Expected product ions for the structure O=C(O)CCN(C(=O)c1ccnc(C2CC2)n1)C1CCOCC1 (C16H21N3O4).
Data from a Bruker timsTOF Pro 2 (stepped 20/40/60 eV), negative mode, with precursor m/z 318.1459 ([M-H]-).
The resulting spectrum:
91.0302;6 C5H3N2- | 119.0618;17 C7H7N2- | 246.1260;100 C13H16N3O2- | 318.1466;12 C16H20N3O4-
